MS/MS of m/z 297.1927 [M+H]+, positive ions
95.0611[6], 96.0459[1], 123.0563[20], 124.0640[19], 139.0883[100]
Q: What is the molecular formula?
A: C14H24N4O3
Q: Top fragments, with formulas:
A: 139.0883 C7H11N2O+; 124.0640 C6H8N2O+; 123.0563 C6H7N2O+
Q: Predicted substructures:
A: amide; alcohol; methoxy; tertiary amine; piperidine; pyrazole
Q: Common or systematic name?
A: 2-{3-hydroxy-1-[(5-methoxy-1,3-dimethyl-1H-pyrazol-4-yl)methyl]piperidin-3-yl}acetamide
Q: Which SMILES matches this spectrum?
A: COc1c(CN2CCCC(O)(CC(N)=O)C2)c(C)nn1C
Q: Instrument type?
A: Bruker timsTOF Pro 2
Q: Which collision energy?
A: stepped 20/40/60 eV
Q: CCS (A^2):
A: 168.1
